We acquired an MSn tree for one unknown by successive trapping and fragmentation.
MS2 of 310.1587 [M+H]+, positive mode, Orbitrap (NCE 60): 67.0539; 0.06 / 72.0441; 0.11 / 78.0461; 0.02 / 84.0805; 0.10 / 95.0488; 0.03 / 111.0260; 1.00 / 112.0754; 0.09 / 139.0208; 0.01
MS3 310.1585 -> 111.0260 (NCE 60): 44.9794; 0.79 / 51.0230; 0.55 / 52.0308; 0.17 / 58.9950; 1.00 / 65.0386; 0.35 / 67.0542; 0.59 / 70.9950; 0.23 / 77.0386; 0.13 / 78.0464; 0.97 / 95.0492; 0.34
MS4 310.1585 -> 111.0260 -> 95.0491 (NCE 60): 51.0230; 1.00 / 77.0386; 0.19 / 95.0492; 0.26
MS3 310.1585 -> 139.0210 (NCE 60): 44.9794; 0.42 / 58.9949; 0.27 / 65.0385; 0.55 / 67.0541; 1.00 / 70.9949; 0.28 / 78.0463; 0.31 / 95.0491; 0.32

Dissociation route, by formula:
C15H24N3O2S+ -(C9H17N3O2)-> C6H7S+
C15H24N3O2S+ -(C8H17N3O)-> C7H7OS+
Formula	C15H23N3O2S
Smiles	Cc1ccc(CNC(=O)C2CCN(C(=O)N(C)C)CC2)s1
